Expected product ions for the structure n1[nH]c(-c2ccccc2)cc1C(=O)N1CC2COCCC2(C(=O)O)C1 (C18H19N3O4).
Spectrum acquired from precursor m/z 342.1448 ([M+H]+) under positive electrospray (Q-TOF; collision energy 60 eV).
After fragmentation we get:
large: 115.055; 116.050 [C8H6N+]; 171.056 [C10H7N2O+]. medium: 89.039 [C7H5+]. small: 77.039 [C6H5+]; 91.055 [C7H7+]; 126.092 [C7H12NO+]; 143.061 [C9H7N2+]; 189.067.
